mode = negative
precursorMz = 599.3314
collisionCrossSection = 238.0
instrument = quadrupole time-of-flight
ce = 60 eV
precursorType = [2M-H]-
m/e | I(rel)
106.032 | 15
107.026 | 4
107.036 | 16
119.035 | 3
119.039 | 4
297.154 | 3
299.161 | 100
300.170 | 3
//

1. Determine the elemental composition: C15H20N6O
2. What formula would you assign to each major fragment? 299.161 C15H19N6O-; 119.039 C7H5NO-; 107.036 C4H3N4-
3. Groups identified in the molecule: nitrile; pyrazole
4. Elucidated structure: CCn1cc(C2OCCCC2CNc2[nH]ncc2C#N)cn1
